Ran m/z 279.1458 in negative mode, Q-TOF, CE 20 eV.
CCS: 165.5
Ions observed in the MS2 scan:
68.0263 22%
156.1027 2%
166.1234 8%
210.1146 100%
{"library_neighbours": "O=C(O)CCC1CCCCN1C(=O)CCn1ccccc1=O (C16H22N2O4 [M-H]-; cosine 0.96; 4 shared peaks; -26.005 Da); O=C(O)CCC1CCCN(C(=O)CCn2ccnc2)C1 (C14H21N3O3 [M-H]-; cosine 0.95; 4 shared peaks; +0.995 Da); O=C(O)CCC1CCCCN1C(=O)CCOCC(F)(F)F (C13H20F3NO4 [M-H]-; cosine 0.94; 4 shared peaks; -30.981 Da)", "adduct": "[M-H]-", "formula": "C13H20N4O3", "smiles": "O=C(O)CCC1CCCCN1C(=O)CCn1cncn1", "name": "3-{1-[3-(1H-1,2,4-triazol-1-yl)propanoyl]piperidin-2-yl}propanoic acid"}
